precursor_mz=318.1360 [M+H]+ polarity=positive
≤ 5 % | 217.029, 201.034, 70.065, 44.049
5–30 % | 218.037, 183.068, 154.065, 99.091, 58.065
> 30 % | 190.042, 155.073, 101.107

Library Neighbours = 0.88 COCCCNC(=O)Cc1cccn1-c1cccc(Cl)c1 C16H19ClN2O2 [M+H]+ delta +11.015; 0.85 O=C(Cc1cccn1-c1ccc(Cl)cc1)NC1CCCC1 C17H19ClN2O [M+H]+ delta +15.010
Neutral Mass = 317.1295
Formula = C17H20ClN3O
Groups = amide, tertiary amine, benzene ring, piperazine, aryl chloride
Smiles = CN1CCN(C(=O)Cc2cccn2-c2cccc(Cl)c2)CC1
Name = 2-[1-(3-CHLOROPHENYL)-1H-PYRROL-2-YL]-1-(4-METHYLPIPERAZIN-1-YL)ETHAN-1-ONE
Instrument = Orbitrap ID-X
Collision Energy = NCE 60%
